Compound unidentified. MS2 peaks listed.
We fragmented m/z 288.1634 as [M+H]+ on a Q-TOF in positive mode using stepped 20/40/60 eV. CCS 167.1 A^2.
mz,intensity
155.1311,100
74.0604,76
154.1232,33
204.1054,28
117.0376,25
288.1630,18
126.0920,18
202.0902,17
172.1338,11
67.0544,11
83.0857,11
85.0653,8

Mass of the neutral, [M+H]+ basis: 288.1634 - 1.0073 = 287.1561 Da
My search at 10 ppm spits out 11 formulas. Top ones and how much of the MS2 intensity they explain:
C12H19F2N5O +1.2 ppm, 81%
C14H25NO3S +2.1 ppm, 100%
C9H20F3N5O2 -2.7 ppm, 61%
C14H22FNO4 +9.9 ppm, 79%
Preferred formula C14H25NO3S -- +2.1 ppm, RDBE 3, strongest fragment support.
Main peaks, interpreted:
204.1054 C9H18NO2S+, loss of C5H8O
155.1311 C9H17NO+, loss of C5H9O2S
154.1232 C9H16NO+, loss of C5H10O2S
117.0376 C5H9OS+, loss of C9H17NO2
74.0604 C3H8NO+, loss of C11H18O2S
Pieces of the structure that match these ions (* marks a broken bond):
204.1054 *S(=O)C(C)C(=O)NC1CCCCC1
155.1311 *C(C)C(=O)NC1CCCCC1
154.1232 *C(C)C(=O)NC1CCCCC1
74.0604 *NC(=O)C(*)C
Assigned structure CC1OCCC1S(=O)C(C)C(=O)NC1CCCCC1; molecular formula C14H25NO3S.
